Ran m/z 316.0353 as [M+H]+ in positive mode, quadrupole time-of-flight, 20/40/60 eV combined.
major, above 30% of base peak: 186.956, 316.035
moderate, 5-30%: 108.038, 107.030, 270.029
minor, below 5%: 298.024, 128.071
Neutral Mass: 315.0270
Precursor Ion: C13H16BrFNO2+
Fragments: 298.024 C13H14BrFNO+, 270.029 C12H14BrFN+, 186.956 C7H5BrF+, 108.038 C7H5F+, 107.030 C7H4F+
Neutral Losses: H2O (water) to 298.024; CH2O2 (formic acid (or H2O + CO)) to 270.029
Formula: C13H15BrFNO2
Rdbe: 6
Groups: carboxylic acid, tertiary amine, benzene ring, piperidine, aryl fluoride, aryl bromide
Smiles: O=C(O)C1CCCN(Cc2cc(Br)ccc2F)C1
